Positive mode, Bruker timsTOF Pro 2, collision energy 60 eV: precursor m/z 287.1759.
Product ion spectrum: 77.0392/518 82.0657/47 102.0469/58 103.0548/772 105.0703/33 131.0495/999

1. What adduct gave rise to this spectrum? [M+H]+
2. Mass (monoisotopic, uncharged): 286.1681
3. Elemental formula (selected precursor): C17H23N2O2+
4. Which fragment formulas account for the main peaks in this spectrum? 131.0495 C9H7O+; 105.0703 C8H9+; 103.0548 C8H7+; 102.0469 C8H6+; 82.0657 C5H8N+; 77.0392 C6H5+
5. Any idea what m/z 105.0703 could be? C8H9+
6. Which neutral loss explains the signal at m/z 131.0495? C8H16N2O
7. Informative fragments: 77.0392 = phenyl
8. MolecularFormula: C17H22N2O2
9. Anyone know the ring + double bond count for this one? 8
10. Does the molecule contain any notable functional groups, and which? amide; tertiary amine; benzene ring; piperidine; furan
11. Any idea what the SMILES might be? CN(C)C(=O)C1CCN(Cc2coc3ccccc23)CC1
